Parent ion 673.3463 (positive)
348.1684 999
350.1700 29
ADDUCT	[2M+Na]+
FORMULA	C19H23N3O2
PRECURSOR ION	C38H46N6NaO4+
FRAGMENTS	348.1684 C19H23N3NaO2+
INSTRUMENT	Bruker timsTOF Pro 2
COLLISION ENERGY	40 eV
CCS	258.2
